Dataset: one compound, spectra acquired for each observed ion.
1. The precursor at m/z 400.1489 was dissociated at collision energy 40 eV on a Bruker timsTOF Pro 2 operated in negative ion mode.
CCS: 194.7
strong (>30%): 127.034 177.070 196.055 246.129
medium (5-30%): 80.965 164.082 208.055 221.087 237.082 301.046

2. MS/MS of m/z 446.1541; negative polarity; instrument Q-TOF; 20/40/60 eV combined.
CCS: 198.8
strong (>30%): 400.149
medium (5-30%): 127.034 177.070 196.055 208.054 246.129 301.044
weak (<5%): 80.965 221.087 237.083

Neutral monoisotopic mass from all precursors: 401.1562 from 400.1489 as [M-H]-; 401.1559 from 446.1541 as [M+HCOO]-.
Question: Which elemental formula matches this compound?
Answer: C16H27N5O3S2
Question: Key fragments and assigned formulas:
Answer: from the [M-H]- precursor, 246.129 C10H20N3O2S-; 208.055 C9H10N3OS-; 196.055 C8H10N3OS-; 177.070 C6H13N2O2S-; 127.034 C5H7N2S-
Question: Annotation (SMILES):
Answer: CNc1snc(C)c1C(=O)N1CCN(S(=O)(=O)N2CCCCCC2)CC1
